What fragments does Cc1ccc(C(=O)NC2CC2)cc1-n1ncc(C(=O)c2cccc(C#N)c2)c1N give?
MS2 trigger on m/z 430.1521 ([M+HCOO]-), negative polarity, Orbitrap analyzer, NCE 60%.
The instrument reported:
strong (>30%): 211.0621 194.0356 193.0516
medium (5-30%): 350.1033 281.0823 256.0875 181.0407 169.0407 127.0302 65.9984 65.0143
weak (<5%): 267.0669
